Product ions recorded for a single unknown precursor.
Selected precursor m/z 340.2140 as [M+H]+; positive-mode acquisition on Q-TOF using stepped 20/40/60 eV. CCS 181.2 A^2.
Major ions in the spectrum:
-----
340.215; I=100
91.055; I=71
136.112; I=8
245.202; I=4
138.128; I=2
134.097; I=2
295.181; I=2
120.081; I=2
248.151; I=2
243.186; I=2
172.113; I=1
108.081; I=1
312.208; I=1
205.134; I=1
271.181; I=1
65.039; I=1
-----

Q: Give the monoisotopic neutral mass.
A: 339.2059
Q: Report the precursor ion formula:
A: C19H26N5O+
Q: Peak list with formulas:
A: 245.202 C16H25N2+, 136.112 C9H14N+, 91.055 C7H7+
Q: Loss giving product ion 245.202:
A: C3HN3O
Q: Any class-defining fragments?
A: 91.055 = benzyl/tropylium
Q: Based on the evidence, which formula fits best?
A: C19H25N5O
Q: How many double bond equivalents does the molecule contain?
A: 10
Q: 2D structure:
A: c1[nH]nnc1C(=O)N1CCCC1C1CCN(Cc2ccccc2)CC1
Q: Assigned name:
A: 1-benzyl-4-[1-(1H-1,2,3-triazole-4-carbonyl)pyrrolidin-2-yl]piperidine
